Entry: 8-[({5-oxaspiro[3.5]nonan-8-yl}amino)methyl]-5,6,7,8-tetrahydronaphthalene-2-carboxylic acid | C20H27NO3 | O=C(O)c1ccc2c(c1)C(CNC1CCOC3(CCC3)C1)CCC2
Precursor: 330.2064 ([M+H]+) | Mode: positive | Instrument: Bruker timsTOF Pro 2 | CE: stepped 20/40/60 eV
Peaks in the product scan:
strong (>30%): 145.1017 [C11H13+] 189.0915 [C12H13O2+] 244.1340 [C15H18NO2+] 262.1446 [C15H20NO3+] 330.2074 [C20H28NO3+]
medium (5-30%): 91.0550 [C7H7+] 95.0862 [C7H11+] 105.0706 [C8H9+] 115.0548 [C9H7+] 117.0705 [C9H9+] 125.0966 [C8H13O+] 128.0626 [C10H8+] 130.0780 [C10H10+] 143.0861 [C11H11+] 171.0811 [C12H11O+] 172.1127 [C12H14N+]
Ion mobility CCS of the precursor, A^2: 180.0
